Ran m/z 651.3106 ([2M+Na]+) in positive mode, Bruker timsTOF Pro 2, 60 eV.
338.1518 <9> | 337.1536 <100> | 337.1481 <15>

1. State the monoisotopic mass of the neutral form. 314.1606
2. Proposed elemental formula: C16H21F3N2O
3. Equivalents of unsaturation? 6
